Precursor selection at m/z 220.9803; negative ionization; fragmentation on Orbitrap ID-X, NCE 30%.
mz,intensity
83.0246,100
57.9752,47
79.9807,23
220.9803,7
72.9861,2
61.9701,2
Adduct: [M-H]-. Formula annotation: C4H6N4O3S2. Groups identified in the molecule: amide; sulfonamide. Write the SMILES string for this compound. NS(=O)(=O)c1nnc(NC(C)=O)s1. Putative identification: acetazolamide.
